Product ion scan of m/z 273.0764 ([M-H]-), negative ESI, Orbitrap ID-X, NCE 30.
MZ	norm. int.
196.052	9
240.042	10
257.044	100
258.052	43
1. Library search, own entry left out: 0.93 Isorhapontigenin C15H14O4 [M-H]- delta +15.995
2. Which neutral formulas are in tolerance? C15H14O5 (-1.6 ppm), C11H10F4N4 (-1.8 ppm), C9H15N4O4P (+2.1 ppm), C6H13F3N6OS (+4.8 ppm); 17 CHNOPSFCl formulas within 5 ppm
3. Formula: C15H14O5
4. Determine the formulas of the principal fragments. 258.052 C14H10O5-; 257.044 C14H9O5-; 240.042 C14H8O4-; 196.052 C13H8O2-
5. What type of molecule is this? Phenylpropanoids and polyketides > Stilbenes
6. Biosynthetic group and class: Shikimates and Phenylpropanoids > Stilbenoids
7. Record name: (E)-4-Methoxystilbene-3,3',5,5'-tetrol
8. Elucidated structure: COc1c(O)cc(C=Cc2cc(O)cc(O)c2)cc1O
